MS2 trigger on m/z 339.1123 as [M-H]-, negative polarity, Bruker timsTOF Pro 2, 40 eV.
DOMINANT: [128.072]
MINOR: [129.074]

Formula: C16H21ClN2O4
Fragments: 128.072 C6H10NO2-
Smiles: COc1cc(CCNC(=O)N2CCCC(C(=O)O)C2)ccc1Cl
